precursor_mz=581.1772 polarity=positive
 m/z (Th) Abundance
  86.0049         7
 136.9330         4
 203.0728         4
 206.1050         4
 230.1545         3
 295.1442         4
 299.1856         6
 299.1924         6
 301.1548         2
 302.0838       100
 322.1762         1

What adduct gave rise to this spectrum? [2M+Na]+
Monoisotopic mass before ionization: 279.0929
Anyone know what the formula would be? C14H17NO3S
Canonical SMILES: CC1CCN(C(=O)CCC(=O)O)c2ccccc2S1
So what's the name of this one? 4-(2-methyl-2,3,4,5-tetrahydro-1,5-benzothiazepin-5-yl)-4-oxobutanoic acid
MS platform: Bruker timsTOF Pro 2
Collision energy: stepped 20/40/60 eV
Collision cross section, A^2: 224.3
